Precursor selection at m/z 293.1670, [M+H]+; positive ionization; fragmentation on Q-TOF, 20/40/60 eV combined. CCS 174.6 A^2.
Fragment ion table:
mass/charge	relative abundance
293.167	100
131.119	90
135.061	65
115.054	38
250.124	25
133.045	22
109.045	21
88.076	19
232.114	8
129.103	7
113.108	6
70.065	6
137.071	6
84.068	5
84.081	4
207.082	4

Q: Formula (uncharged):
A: C16H21FN2O2
Q: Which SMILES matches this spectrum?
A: O=C(CC=Cc1cccc(F)c1)N1CCN(CCO)CC1
